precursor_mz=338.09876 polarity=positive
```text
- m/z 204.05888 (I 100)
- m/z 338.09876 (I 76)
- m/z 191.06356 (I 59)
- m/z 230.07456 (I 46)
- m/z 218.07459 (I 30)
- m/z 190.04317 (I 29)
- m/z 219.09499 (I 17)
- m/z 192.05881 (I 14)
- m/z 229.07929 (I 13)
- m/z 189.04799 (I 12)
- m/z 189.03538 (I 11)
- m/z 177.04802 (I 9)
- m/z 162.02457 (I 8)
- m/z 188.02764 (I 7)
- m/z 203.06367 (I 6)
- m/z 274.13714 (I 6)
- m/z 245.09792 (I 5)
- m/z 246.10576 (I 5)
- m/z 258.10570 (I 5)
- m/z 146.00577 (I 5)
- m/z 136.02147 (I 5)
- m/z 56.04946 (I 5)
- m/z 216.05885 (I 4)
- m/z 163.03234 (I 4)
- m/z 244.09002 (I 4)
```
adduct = [M+H]+
formula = C15H19N3O2S2
smiles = CC1(C)CN(c2ncnc3sc4c(c23)CCC4)CCS1(=O)=O
instrument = Orbitrap ID-X, MSn scans merged into one pseudo-MS2
collision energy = NCE 20/40/60 merged
